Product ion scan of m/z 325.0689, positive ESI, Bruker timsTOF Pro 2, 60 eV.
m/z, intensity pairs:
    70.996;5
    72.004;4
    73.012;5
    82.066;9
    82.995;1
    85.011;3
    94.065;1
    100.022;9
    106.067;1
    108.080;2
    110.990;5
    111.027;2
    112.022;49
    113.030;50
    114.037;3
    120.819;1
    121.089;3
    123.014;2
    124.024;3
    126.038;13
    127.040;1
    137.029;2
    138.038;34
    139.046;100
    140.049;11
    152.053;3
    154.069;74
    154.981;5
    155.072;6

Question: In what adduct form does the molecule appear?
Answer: [M+H]+
Question: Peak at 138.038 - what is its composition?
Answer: C7H8NS+
Question: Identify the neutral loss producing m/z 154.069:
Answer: C6H5NO3S
Question: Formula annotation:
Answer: C14H16N2O3S2
Question: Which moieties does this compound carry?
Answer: carboxylic acid; amide; thiophene; thiazole
Question: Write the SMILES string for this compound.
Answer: CCC(C)(NC(=O)c1ccc(C(=O)O)s1)c1nc(C)cs1
Question: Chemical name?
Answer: 5-{[2-(4-methyl-1,3-thiazol-2-yl)butan-2-yl]carbamoyl}thiophene-2-carboxylic acid
